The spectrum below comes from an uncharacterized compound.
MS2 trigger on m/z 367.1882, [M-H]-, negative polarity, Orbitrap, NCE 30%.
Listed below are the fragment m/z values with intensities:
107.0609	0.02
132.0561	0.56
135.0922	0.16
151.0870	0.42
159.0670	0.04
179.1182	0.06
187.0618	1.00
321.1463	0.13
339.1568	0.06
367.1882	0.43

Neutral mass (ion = [M-H]-): 367.1882 + 1.0073 = 368.1955 Da.
30 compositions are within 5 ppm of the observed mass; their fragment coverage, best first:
C19H24N6O2 -1.6 ppm, 100%
C16H25FN6O3 -4.7 ppm, 100%
C15H29FN2O7 -1.1 ppm, 41%
C14H25ClN10 +0.7 ppm, 37%
C10H26FN10O2P -1.9 ppm, 35%
Parsimony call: C19H24N6O2 (-1.6 ppm, RDBE 11) beats C16H25FN6O3, which covers the fragments equally but needs more heteroatom kinds.
Peak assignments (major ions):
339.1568 C17H19N6O2-, loss of ethylene (C2H4)
321.1463 C17H17N6O-, loss of C2H6O
187.0618 C9H7N4O-, loss of C10H16N2O
179.1182 C10H15N2O-, loss of C9H8N4O
159.0670 C8H7N4-, loss of C11H16N2O2
151.0870 C8H11N2O-, loss of C11H12N4O
135.0922 C8H11N2-, loss of C11H12N4O2
132.0561 C7H6N3-, loss of C12H17N3O2
Substructures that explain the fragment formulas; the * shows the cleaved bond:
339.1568 *n1nc2c(c1C(=O)NCc1nnc3ccc(C)cn13)CC(C)OC2C
187.0618 *C(=O)NCc1nnc2ccc(C)cn12
179.1182 *c1c2c(nn1CC)C(C)OC(C)C2
159.0670 *NCc1nnc2ccc(C)cn12
Answer: C19H24N6O2, CC1Cc2c(nn(CC)c2C(=O)NCc2nnc3ccc(C)cn23)C(C)O1
